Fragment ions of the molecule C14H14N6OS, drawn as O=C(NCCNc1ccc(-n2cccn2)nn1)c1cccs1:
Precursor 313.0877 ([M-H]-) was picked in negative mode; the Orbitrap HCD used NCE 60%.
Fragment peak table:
mz <- c(41.9980, 82.9955, 160.0621)
intensity <- c(999, 601, 109)
ion <- c("CNO-", "C4H3S-", "C7H6N5-")
